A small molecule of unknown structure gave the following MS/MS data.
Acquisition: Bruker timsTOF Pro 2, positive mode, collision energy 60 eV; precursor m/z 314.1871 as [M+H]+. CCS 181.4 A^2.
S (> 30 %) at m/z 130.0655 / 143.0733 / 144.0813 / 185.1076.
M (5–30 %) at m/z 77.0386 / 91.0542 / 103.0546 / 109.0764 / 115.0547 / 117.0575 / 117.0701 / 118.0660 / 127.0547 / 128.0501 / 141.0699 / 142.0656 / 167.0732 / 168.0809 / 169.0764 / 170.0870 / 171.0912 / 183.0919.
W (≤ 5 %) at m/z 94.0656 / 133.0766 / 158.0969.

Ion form [M+H]+; neutral M computed as 314.1871 - 1.0073 = 313.1798.
25 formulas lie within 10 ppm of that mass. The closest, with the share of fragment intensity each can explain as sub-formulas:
C11H23N9S +0.4 ppm, 63%
C18H23N3O2 +2.5 ppm, 97%
C8H21F2N9O2 +3.8 ppm, 71%
C11H20FN9O +7.5 ppm, 83%
C13H21F2N7 -9.0 ppm, 66%
Most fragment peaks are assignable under C18H23N3O2, so it is kept (+2.5 ppm, RDBE 9).
Annotated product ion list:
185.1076 C12H13N2+, loss of C6H11NO2
169.0764 C11H9N2+, loss of C7H15NO2
168.0809 C12H10N+, loss of C6H14N2O2
167.0732 C12H9N+, loss of C6H15N2O2
77.0386 C6H5+, loss of C12H19N3O2; phenyl
Which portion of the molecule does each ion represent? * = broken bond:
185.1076 *Cc1c(C)nn(-c2ccccc2)c1C
169.0764 *c1c(C)nn(-c2ccccc2)c1C
77.0386 *c1ccccc1
The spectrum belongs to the C18H23N3O2 compound Cc1nn(-c2ccccc2)c(C)c1CC(=O)N1CCOCC1C.
